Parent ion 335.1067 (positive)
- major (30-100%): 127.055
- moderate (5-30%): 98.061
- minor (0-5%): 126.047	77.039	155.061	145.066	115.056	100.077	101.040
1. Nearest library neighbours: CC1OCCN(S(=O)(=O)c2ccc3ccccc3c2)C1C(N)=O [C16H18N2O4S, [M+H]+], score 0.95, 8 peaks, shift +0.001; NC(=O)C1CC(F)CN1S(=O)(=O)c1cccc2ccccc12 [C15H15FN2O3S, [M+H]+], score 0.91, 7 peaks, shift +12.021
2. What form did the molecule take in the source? [M+H]+
3. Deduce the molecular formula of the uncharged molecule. C16H18N2O4S
4. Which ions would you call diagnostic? 77.039 = phenyl
5. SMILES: CC1OCCN(S(=O)(=O)c2cccc3ccccc23)C1C(N)=O
6. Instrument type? Bruker timsTOF Pro 2
7. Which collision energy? 60 eV
8. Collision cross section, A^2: 167.8
